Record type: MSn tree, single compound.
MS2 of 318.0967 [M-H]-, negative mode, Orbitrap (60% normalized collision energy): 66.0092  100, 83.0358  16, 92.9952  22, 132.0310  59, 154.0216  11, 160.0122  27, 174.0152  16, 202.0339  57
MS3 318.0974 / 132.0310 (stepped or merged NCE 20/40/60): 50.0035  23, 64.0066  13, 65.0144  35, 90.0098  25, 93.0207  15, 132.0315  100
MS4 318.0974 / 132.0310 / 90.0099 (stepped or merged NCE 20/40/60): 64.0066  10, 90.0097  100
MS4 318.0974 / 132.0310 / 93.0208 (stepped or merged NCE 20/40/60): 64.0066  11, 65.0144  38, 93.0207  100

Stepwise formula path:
C15H11F3N5-, minus C10H9F3 gives C5H2N5-, minus CH2N2 gives C4N3-
C15H11F3N5-, minus C10H9F3 gives C5H2N5-, minus C2HN gives C3HN4-
formula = C15H12F3N5
smiles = FC(F)(F)c1cc(NCC2Cc3ccccc32)n2ncnc2n1
